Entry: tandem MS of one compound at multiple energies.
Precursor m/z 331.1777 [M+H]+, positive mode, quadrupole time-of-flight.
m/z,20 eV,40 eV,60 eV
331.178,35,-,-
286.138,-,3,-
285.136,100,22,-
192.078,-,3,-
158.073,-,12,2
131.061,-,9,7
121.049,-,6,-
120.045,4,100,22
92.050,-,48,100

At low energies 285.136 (C15H17N4O2+) dominates the spectrum; 92.050 (C6H6N+) does so at high energies.
{"fragments": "285.136 C15H17N4O2+; 120.045 C7H6NO+; 92.050 C6H6N+", "formula": "C17H22N4O3", "smiles": "CCCCc1nc(NC(=O)c2cncc(C)c2)c(C(=O)OCC)[nH]1"}
